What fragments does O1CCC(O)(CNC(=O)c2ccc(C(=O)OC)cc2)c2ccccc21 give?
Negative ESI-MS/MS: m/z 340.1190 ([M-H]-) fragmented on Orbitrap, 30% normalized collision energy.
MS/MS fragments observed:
**s, > 30 %** 121.0288	147.0443	164.0707	192.0655	312.0867	340.1178
**m, 5–30 %** 93.0338	149.0600	178.0501	246.0756
